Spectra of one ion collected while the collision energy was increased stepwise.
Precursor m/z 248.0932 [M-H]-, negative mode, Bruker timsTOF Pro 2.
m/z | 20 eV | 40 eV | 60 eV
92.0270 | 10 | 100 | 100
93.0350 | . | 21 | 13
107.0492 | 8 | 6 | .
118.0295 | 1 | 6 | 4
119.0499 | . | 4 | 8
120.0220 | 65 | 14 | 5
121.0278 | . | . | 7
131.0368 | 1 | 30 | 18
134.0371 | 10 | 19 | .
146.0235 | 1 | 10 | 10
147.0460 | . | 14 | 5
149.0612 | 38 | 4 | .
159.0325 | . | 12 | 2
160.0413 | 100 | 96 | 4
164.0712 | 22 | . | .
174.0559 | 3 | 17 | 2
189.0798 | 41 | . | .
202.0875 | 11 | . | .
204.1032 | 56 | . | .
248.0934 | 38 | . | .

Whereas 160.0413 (C9H6NO2-) is the most intense fragment under gentle conditions, 92.0270 (C6H4O-) prevails under harsh ones.
Question: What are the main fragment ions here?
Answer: 204.1032 C12H14NO2-, 202.0875 C12H12NO2-, 189.0798 C11H11NO2-, 174.0559 C10H8NO2-, 164.0712 C9H10NO2-, 160.0413 C9H6NO2-, 159.0325 C9H5NO2-, 149.0612 C9H9O2-
Question: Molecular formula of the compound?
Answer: C13H15NO4
Question: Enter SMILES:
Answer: COc1ccc(C(=O)N(CC(=O)O)C2CC2)cc1
